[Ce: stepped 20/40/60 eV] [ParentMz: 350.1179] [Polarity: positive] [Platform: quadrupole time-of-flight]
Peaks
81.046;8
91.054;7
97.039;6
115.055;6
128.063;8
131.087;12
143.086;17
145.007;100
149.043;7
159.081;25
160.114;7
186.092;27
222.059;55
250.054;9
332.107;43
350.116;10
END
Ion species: [M+H]+. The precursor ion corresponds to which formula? C16H20N3O4S+. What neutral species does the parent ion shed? H2O (water) to 332.107. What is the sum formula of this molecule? C16H19N3O4S. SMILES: Cc1cccc(C2CN(S(=O)(=O)c3cnn(C)c3)CC2C(=O)O)c1.
